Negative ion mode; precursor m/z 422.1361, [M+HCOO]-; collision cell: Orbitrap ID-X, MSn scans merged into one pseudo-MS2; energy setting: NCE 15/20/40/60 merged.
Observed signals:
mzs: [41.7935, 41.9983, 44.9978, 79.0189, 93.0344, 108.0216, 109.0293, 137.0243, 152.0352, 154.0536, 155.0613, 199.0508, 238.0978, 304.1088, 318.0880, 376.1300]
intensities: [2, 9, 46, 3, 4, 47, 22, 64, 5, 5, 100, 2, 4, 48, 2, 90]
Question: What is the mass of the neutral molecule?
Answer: 377.1376
Question: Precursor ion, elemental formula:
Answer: C22H20N3O6-
Question: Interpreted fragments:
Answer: 376.1300 C21H18N3O4-; 304.1088 C18H14N3O2-; 155.0613 C10H7N2-; 137.0243 C7H5O3-; 108.0216 C6H4O2-
Question: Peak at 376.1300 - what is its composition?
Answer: C21H18N3O4-
Question: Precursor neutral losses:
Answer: CH2O2 (formic acid from the adduct) to 376.1300
Question: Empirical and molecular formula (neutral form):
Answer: C21H19N3O4
Question: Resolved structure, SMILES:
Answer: CC(Oc1ccc2c(c1)OCO2)C(=O)NCc1cccnc1-c1ccncc1
Question: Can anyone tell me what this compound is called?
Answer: N-([2,4'-bipyridin]-3-ylmethyl)-2-(benzo[d][1,3]dioxol-5-yloxy)propanamide
